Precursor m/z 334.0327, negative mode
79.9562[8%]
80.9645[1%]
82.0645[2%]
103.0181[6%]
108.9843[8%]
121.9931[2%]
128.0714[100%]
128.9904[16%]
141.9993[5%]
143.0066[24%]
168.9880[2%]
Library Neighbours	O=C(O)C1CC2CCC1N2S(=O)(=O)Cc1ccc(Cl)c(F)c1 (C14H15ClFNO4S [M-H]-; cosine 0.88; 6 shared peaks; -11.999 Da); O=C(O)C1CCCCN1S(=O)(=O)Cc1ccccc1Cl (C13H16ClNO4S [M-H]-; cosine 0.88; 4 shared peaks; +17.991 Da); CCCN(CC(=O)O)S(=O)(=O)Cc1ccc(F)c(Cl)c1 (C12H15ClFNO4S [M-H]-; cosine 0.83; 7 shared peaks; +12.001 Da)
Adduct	[M-H]-
Neutral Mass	335.0394
Formula	C13H15ClFNO4S
Groups	carboxylic acid, sulfonamide, benzene ring, piperidine, aryl fluoride, aryl chloride
Smiles	O=C(O)C1CCCCN1S(=O)(=O)Cc1ccc(Cl)c(F)c1
Instrument	Bruker timsTOF Pro 2
Collision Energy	60 eV
Ccs	169.2
